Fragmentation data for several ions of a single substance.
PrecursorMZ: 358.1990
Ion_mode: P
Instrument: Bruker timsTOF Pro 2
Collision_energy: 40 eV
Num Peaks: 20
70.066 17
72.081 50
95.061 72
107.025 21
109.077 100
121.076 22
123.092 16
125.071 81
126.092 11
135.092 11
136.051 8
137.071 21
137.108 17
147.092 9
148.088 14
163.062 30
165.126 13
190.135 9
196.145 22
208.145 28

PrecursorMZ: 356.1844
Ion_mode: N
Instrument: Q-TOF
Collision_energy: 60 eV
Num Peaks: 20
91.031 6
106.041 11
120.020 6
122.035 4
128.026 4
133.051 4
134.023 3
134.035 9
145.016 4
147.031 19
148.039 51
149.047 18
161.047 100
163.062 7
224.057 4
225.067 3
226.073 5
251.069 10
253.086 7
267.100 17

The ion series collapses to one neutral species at 357.1917 from 358.1990 as [M+H]+, 357.1917 from 356.1844 as [M-H]-.
Elemental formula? C17H23N7O2. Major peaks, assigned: from the [M+H]+ precursor, 163.062 C7H7N4O+; 125.071 C6H9N2O+; 109.077 C6H9N2+; 95.061 C5H7N2+; 72.081 C4H10N+. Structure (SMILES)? CCN1CCOC(CNc2ncnc3onc(C)c23)C1c1cnn(C)c1.
